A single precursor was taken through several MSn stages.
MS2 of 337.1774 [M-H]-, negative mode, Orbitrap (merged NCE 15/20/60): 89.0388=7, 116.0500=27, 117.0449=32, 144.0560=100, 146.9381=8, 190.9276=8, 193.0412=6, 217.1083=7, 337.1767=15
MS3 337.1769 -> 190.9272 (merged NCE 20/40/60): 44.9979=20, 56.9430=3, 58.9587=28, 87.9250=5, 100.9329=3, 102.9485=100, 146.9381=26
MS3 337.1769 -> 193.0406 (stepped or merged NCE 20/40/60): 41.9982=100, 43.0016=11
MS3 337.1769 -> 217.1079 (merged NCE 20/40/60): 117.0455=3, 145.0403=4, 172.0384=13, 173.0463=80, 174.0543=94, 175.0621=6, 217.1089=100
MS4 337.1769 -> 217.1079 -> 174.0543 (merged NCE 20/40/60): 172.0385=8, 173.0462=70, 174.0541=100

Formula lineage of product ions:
C18H21N6O- -(C7H8N2)-> C11H13N4O- -(C3H7)-> C8H6N4O-
Give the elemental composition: C18H22N6O. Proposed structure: Cc1c(C(=O)NCCn2cc(-c3ccccc3)nn2)cnn1C(C)C.
